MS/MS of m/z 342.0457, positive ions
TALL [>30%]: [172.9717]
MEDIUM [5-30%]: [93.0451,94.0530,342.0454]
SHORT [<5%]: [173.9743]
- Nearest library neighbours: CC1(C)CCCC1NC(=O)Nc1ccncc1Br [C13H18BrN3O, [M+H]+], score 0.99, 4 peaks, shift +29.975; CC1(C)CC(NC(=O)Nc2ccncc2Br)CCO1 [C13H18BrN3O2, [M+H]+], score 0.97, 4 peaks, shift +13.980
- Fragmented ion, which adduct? [M+H]+
- Which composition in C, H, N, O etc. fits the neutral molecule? C13H16BrN3O3
- Determine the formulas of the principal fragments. 172.9717 C5H6BrN2+; 94.0530 C5H6N2+; 93.0451 C5H5N2+
- Note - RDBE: 7
- Translate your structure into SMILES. O=C(Nc1ccncc1Br)NC1CCC(C(=O)O)CC1
- Instrument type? Bruker timsTOF Pro 2
- CE: 20/40/60 eV combined
- CCS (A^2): 179.0
